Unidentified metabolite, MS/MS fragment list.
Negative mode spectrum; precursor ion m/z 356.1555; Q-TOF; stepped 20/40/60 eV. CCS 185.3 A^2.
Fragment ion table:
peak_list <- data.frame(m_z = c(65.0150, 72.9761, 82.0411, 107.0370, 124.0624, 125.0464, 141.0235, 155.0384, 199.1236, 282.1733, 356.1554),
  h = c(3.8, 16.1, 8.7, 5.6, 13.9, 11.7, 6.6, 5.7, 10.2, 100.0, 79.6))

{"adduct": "[M-H]-", "formula": "C18H23N5OS", "name": "2-[(4,6-diaminopyrimidin-2-yl)sulfanyl]-N-[1-(5,6,7,8-tetrahydronaphthalen-2-yl)ethyl]acetamide", "smiles": "C1CCCc2cc(C(C)NC(=O)CSc3nc(N)cc(N)n3)ccc21"}
